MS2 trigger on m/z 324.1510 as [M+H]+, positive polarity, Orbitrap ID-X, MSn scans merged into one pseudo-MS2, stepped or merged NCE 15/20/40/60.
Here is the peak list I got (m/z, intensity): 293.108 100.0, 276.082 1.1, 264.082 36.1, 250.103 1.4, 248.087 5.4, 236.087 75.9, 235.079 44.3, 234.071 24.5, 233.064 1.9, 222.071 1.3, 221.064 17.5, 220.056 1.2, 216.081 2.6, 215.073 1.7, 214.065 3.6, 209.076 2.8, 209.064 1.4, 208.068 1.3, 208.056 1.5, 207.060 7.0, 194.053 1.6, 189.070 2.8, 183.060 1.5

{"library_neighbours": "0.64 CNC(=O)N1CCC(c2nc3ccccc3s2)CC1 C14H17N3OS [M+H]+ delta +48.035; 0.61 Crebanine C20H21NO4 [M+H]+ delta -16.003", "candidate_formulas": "C19H18FN3O (+1.0 ppm), C12H26N3O3PS (+1.5 ppm), C9H16F3N9O (+2.3 ppm), C11H22FN5O3S (+3.0 ppm), C11H25N5O2S2 (-3.8 ppm); 18 CHNOPSFCl formulas within 5 ppm", "formula": "C19H18FN3O", "class": "Indoles", "groups": "lactam; secondary amine; benzene ring; indole; aryl fluoride", "smiles": "CNCc1ccc(-c2[nH]c3cc(F)cc4c3c2CCNC4=O)cc1", "name": "Rucaparib"}
